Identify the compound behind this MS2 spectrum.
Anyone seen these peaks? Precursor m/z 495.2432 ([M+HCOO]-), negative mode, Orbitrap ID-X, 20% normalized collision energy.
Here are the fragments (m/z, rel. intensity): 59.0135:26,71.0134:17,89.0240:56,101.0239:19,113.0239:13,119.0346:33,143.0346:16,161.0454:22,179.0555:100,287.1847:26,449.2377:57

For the [M+HCOO]- case the neutral comes to 495.2432 - 44.9982 = 450.2450 Da.
62 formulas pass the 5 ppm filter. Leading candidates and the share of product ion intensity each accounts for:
C22H39FO6S -0.3 ppm, 100%
C18H30N10O4 -0.3 ppm, 100%
C18H38N6O3S2 +0.7 ppm, 100%
C21H38O10 -3.3 ppm, 100%
Candidate C21H38O10 preferred (-3.3 ppm, RDBE 3); candidates such as C18H30N10O4 achieve the same coverage only with more heteroatom kinds.
Proposed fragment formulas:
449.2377 C21H37O10-, loss of formic acid from the adduct (CH2O2)
179.0555 C6H11O6-, loss of C16H28O6
119.0346 C4H7O4-, loss of C18H32O8
89.0240 C3H5O3-, loss of C19H34O9
59.0135 C2H3O2-, loss of C20H36O10; acetate or sugar cross-ring ion
Bond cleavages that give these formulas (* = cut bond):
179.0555 *OC1OC(CO)C(O)C(O)C1O
119.0346 *OC(CO)C(O)C(*)O
Which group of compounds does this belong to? Prenol lipids / Terpene glycosides
Taken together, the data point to Dictamnoside D (C21H38O10; O(C1OC(CO)C(O)C(O)C1O)C1C(C(C)(C)O)CCC2(CO)C(O)CCC(C)(O)C12).
